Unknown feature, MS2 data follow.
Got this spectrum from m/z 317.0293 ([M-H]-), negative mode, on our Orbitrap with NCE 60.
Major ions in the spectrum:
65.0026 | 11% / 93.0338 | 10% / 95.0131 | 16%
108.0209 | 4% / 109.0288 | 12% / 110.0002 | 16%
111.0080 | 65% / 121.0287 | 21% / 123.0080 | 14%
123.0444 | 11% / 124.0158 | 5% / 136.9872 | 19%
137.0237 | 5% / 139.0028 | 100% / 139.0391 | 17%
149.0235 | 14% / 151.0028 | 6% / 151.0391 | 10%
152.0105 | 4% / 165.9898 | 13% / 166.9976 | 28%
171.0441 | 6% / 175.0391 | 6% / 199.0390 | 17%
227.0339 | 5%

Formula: C15H10O8
Class: Phenylpropanoids and polyketides > Flavonoids
Smiles: O=c1c(O)c(-c2ccc(O)c(O)c2)oc2c(O)c(O)cc(O)c12
Name: Gossypetin
Reported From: Haldina cordifolia, Rhodiola rosea, Millettia zechiana, Lotus corniculatus, among others
